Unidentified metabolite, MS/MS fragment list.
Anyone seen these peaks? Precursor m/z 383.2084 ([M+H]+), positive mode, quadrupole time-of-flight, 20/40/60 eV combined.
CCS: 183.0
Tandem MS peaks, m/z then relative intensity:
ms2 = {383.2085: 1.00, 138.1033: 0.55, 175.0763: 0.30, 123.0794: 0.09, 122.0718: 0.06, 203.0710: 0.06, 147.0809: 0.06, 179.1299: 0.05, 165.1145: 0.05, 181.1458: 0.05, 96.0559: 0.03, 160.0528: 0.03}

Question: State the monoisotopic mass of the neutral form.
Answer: 382.2005
Question: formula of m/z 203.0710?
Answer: C12H11O3+
Question: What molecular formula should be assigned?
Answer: C21H26N4O3
Question: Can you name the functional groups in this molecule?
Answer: amide, methoxy, benzene ring, furan
Question: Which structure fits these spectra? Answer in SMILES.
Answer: COc1ccc2c(CC(=O)N3CCn4c(C(C)C)nnc4C3C)coc2c1C
